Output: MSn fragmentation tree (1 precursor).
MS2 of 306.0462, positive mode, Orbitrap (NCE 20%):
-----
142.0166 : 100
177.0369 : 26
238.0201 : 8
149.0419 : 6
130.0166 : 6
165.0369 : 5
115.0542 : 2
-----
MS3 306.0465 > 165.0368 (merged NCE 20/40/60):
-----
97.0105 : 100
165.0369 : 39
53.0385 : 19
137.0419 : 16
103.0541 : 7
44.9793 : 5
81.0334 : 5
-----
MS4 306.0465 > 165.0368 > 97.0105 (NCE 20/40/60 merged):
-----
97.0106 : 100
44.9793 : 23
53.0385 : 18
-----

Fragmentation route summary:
C14H13ClN3OS+ -(C5H4ClN3)-> C9H9OS+ -(C4H4O)-> C5H5S+
{"adduct": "[M+H]+", "formula": "C14H12ClN3OS", "smiles": "Clc1cnc(NCC(c2ccsc2)c2ccco2)nc1"}
